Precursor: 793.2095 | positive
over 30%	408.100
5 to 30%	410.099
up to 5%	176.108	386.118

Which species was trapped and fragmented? [2M+Na]+. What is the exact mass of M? 385.1096. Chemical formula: C19H19N3O4S. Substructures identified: amide; nitrile; sulfonamide; benzene ring; morpholine. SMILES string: N#Cc1cccc(S(=O)(=O)NC(C(=O)N2CCOCC2)c2ccccc2)c1. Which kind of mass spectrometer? Bruker timsTOF Pro 2. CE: stepped 20/40/60 eV. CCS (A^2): 271.6.
